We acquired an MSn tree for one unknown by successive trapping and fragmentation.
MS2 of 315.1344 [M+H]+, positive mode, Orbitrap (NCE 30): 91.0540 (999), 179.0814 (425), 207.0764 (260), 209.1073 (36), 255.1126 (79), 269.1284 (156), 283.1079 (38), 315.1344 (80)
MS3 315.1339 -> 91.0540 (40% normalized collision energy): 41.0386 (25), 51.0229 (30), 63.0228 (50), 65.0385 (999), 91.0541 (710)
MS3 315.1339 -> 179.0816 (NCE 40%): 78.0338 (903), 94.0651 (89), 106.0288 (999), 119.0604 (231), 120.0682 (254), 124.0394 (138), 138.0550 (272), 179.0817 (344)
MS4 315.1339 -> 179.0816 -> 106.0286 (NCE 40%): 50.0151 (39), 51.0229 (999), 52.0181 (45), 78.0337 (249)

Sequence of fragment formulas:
C17H19N2O4+ -(C10H12N2O4)-> C7H7+
C17H19N2O4+ -(C8H8O2)-> C9H11N2O2+
{"formula": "C17H18N2O4", "smiles": "COC(=O)C(=Cc1cnc(C)n1Cc1ccccc1)CC(=O)O"}
